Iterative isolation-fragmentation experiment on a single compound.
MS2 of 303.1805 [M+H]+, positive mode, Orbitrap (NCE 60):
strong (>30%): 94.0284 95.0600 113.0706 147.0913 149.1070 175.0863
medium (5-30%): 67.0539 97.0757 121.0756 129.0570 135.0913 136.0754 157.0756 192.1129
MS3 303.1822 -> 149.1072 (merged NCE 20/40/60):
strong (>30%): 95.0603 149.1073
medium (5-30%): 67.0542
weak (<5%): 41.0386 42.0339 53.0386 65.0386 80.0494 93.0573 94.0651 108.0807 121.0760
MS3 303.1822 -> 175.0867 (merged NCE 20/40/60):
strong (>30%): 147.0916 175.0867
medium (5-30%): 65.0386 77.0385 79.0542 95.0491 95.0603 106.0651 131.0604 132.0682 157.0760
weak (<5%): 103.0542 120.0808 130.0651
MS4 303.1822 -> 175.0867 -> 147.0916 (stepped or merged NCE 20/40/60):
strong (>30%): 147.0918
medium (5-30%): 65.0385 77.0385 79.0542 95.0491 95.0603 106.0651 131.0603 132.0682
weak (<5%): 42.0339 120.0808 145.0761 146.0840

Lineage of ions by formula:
C16H23N4O2+ -(C7H10N2O2)-> C9H13N2+
C16H23N4O2+ -(C6H12N2O)-> C10H11N2O+ -(CO)-> C9H11N2+
formula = C16H22N4O2
smiles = Cc1cc(C2CCCN(C(=O)NCCc3ccco3)C2)n[nH]1
